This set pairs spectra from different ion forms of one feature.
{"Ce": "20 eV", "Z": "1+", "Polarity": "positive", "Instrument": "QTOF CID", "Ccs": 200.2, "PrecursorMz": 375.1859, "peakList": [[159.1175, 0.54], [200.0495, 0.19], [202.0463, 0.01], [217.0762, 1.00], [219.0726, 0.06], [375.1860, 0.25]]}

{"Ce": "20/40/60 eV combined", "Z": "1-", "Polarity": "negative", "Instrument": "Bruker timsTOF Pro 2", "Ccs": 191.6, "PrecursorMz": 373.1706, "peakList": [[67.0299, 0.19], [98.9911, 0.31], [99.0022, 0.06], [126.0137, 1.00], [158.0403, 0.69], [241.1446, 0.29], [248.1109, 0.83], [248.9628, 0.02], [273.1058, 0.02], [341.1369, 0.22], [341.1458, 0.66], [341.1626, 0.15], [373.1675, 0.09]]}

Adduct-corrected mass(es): 374.1786 from 375.1859 as [M+H]+, 374.1779 from 373.1706 as [M-H]-.
Formula: C19H26N4O2S
Fragments: from the [M-H]- precursor, 341.1458 C18H21N4OS-, 158.0403 C5H8N3OS-, 126.0137 C4H4N3S-, 98.9911 C4H3OS-, 67.0299 C3H3N2-
Smiles: c1cc2c(cc1C(C)NC(=O)CSc1nncn1CCOC)CCCC2
